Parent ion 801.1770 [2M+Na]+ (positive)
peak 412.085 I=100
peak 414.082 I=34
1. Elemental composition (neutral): C19H17ClFN3O3
2. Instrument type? Bruker timsTOF Pro 2
3. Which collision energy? 20 eV
4. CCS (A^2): 283.2
